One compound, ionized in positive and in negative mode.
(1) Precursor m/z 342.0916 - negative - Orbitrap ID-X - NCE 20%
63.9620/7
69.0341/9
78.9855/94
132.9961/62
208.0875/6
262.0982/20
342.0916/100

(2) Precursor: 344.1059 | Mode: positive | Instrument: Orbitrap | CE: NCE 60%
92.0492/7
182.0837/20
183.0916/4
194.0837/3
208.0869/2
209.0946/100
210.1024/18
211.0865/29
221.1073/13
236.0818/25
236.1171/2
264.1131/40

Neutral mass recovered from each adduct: 343.0989 from 342.0916 as [M-H]-; 343.0986 from 344.1059 as [M+H]+.
{"formula": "C17H17N3O3S", "fragments": "from the [M+H]+ precursor, 264.1131 C16H14N3O+; 236.0818 C14H10N3O+; 210.1024 C13H12N3+; 92.0492 C6H6N+", "smiles": "c1(-n2cnc3ccccc32)ccc(NC(=O)CCS(C)(=O)=O)cc1"}
